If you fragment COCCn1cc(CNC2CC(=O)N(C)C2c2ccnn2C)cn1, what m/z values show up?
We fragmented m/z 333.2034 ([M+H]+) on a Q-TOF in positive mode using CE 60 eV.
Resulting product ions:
139.087 52 C7H11N2O+
134.073 6
133.075 6 C8H9N2+
119.062 6 C7H7N2+
109.076 14 C6H9N2+
107.060 9 C6H7N2+
95.061 29 C5H7N2+
93.058 6 C6H7N+
93.052 7
83.062 9 C4H7N2+
81.046 100 C4H5N2+
80.051 12
CCS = 173.7
